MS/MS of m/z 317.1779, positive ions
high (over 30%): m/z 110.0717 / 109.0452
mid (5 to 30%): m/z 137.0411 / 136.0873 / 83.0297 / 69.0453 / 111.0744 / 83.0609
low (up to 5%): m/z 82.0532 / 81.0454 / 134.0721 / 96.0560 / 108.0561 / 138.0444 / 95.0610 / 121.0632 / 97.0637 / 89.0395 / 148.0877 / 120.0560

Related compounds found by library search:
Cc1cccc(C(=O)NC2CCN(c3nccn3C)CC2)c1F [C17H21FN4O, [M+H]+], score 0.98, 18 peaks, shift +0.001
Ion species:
[M+H]+
Give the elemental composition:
C17H21FN4O
Formula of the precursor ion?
C17H22FN4O+
Indicative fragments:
109.0452 = fluorobenzyl
Deduced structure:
Cc1ccc(C(=O)NC2CCN(c3nccn3C)CC2)cc1F
Instrument:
Bruker timsTOF Pro 2
CE:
60 eV
CCS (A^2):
177.1
